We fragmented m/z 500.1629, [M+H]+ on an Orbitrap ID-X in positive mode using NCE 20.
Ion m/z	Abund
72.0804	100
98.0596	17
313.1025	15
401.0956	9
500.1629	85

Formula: C23H25F4N3O3S
Annotate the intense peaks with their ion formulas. 98.0596 C5H8NO+; 72.0804 C4H10N+
What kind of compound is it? Carboxylic acids and derivatives / Amino acids, peptides, and analogues
Present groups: amide; secondary amine; sulfonamide; benzene ring; pyrrolidine; trifluoromethyl; aryl fluoride
In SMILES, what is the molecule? C(F)(F)(F)c1cccc(CC(NS(=O)(=O)c2cc(F)c3c(c2)CCNC3)C(=O)N2CCCC2)c1
Annotated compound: PFI-2
